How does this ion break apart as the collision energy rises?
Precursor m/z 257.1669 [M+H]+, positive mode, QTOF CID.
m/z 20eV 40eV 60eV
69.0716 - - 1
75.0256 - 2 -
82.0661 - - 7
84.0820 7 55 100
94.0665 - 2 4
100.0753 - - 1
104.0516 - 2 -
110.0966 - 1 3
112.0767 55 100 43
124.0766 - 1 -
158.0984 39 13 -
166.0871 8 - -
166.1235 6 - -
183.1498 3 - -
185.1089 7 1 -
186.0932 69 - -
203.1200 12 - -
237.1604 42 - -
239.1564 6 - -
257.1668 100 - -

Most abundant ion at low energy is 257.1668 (C13H22FN2O2+); at high energy it is 84.0820 (C5H10N+).
Which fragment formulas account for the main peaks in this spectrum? 237.1604 C13H21N2O2+; 203.1200 C9H16FN2O2+; 186.0932 C9H13FNO2+; 158.0984 C8H13FNO+; 112.0767 C6H10NO+; 84.0820 C5H10N+. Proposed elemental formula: C13H21FN2O2. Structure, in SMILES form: O=C(NCC1CC1)C1CCCN(C(=O)CCF)C1.
